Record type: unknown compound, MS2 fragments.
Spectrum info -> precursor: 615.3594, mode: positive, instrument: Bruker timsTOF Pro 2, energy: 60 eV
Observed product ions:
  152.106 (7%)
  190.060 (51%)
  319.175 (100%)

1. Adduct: [2M+Na]+
2. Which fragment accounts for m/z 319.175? C14H24N4NaO3+
3. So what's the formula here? C14H24N4O3
4. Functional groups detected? alcohol; methoxy; urea; pyrazole
5. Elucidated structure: C(COC)n1ccc(NC(=O)N2CCCC(C)(O)CC2)n1
